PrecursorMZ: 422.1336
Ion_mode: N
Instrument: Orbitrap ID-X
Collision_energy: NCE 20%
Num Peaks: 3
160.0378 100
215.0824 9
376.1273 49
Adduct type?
[M+HCOO]-
Candidate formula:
C19H18F3N3O2
Please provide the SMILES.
O=C(NCC1CC(=O)N(c2ccccc2)C1)Nc1ccccc1C(F)(F)F
